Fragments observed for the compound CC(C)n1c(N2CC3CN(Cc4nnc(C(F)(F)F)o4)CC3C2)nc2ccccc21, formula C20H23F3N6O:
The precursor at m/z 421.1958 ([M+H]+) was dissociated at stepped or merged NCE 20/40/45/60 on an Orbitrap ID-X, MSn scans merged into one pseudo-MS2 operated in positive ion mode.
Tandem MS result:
big peaks, > 30 %: 421.195; 146.071; 108.081 | mid-size peaks, 5–30 %: 379.149; 241.145; 119.060; 118.052; 93.057; 92.049; 91.042; 79.054; 67.054; 66.046; 65.038; 58.065 | small peaks, ≤ 5 %: 121.028; 107.073; 67.042; 53.039; 41.039
